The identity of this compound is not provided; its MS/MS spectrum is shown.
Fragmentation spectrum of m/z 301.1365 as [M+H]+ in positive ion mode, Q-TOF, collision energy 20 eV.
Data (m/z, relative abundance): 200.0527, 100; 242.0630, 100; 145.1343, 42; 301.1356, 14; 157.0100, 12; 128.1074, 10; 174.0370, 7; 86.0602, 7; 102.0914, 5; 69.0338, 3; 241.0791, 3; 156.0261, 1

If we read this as [M+H]+, the neutral should be 301.1365 - 1.0073 = 300.1292 Da.
37 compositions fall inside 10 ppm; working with C14H18F2N2O3 (+2.2 ppm; RDBE 6).
Explained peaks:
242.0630 C11H10F2NO3+, loss of C3H9N
200.0527 C9H8F2NO2+, loss of C5H11NO
157.0100 C7H3F2O2+, loss of C7H16N2O
145.1343 C7H17N2O+, loss of C7H2F2O2
128.1074 C7H14NO+, loss of C7H5F2NO2
Fragment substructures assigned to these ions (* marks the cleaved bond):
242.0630 *C(=O)CC(C)NC(=O)c1c(O)cc(F)cc1F
200.0527 *C(C)NC(=O)c1c(O)cc(F)cc1F
157.0100 *C(=O)c1c(O)cc(F)cc1F
145.1343 *NC(C)CC(=O)NC(C)C
Taken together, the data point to CC(C)NC(=O)CC(C)NC(=O)c1c(O)cc(F)cc1F (C14H18F2N2O3).
